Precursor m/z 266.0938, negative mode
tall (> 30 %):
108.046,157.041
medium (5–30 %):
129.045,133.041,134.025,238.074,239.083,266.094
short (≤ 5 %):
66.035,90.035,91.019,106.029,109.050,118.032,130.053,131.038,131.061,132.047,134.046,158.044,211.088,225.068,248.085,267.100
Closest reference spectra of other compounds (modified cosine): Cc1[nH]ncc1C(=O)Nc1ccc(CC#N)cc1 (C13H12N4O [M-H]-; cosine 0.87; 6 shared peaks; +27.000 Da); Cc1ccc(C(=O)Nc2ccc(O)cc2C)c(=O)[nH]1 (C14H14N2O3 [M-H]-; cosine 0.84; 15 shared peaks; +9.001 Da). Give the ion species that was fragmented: [M-H]-. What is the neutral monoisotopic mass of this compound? 267.1008. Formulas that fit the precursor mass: C7H15ClFN7O (0.0 ppm), C15H13N3O2 (+1.1 ppm), C8H10FN9O (+6.9 ppm); 20 CHNOPSFCl formulas within 10 ppm. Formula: C15H13N3O2. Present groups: amide; nitrile; benzene ring; pyridine. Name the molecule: N-[4-(cyanomethyl)phenyl]-6-methyl-2-oxo-1,2-dihydropyridine-3-carboxamide. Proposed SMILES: Cc1ccc(C(=O)Nc2ccc(CC#N)cc2)c(=O)[nH]1. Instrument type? Bruker timsTOF Pro 2. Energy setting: 40 eV. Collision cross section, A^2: 164.3.
